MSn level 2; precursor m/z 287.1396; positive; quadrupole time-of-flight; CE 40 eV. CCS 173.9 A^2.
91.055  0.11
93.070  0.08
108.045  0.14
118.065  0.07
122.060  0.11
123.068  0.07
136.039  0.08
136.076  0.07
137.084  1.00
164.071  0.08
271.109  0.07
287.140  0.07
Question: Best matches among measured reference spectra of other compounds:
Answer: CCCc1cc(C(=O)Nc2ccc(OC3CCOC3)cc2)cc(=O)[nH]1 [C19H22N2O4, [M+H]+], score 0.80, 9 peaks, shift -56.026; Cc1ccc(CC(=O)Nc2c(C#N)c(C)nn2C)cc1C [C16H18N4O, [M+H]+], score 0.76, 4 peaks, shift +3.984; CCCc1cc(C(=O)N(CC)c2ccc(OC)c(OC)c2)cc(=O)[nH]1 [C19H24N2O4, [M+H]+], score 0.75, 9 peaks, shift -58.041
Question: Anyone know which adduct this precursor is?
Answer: [M+H]+
Question: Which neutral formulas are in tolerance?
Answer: C16H18N2O3 (+2.0 ppm), C7H23N6O2PS (-6.1 ppm), C9H15FN8O2 (+7.4 ppm), C13H22N2O3S (-9.8 ppm); 31 CHNOPSFCl formulas within 10 ppm
Question: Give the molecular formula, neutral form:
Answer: C16H18N2O3
Question: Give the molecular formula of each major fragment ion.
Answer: 137.084 C8H11NO+; 108.045 C6H6NO+; 91.055 C7H7+
Question: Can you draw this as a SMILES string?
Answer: CCCc1cc(C(=O)Nc2ccc(OC)cc2)cc(=O)[nH]1
Question: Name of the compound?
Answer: N-(4-methoxyphenyl)-2-oxo-6-propyl-1,2-dihydropyridine-4-carboxamide
